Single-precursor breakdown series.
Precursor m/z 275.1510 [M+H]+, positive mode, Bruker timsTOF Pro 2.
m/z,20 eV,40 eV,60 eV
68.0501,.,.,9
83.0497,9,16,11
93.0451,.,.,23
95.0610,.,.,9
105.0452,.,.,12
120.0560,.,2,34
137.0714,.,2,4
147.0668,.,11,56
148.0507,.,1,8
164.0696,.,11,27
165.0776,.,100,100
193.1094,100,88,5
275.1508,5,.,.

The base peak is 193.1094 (C9H13N4O+) when the collision energy is low and 165.0776 (C7H9N4O+) when it is high.
{"fragments": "193.1094 C9H13N4O+; 165.0776 C7H9N4O+; 147.0668 C7H7N4+; 120.0560 C6H6N3+; 83.0497 C5H7O+", "formula": "C14H18N4O2", "smiles": "CCn1c(C)cc2[nH]nc(NC(=O)C3CC3C)c2c1=O"}
